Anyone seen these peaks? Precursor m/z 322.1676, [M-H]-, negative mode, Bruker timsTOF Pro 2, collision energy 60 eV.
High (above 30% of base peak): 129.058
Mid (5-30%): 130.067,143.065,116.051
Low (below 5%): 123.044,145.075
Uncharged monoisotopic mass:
323.1746
Top-ranked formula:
C18H21N5O
Inferred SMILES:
NC(=O)c1cnn2c1CC(CNCc1cccc3[nH]ccc13)CC2
